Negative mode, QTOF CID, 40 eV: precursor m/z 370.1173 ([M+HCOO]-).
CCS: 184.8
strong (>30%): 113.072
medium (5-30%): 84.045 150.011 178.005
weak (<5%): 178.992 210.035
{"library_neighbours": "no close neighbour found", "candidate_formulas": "C15H20ClN3O3 (-0.7 ppm), C8H16F5N5O3 (+5.4 ppm), C13H17ClFN7 (-8.3 ppm); 44 CHNOPSFCl formulas within 10 ppm", "formula": "C15H20ClN3O3", "fragments": "178.992 C9H4ClO2-, 178.005 C9H5ClNO-, 150.011 C8H5ClN-, 113.072 C5H9N2O-, 84.045 C4H6NO-", "rdbe": "7", "groups": "lactam; methoxy; urea; benzene ring; piperazine; aryl chloride", "smiles": "O=C1NCCN(C(=O)NCC(OC)c2ccc(Cl)cc2)C1C", "name": "N-[2-(4-chlorophenyl)-2-methoxyethyl]-2-methyl-3-oxopiperazine-1-carboxamide"}
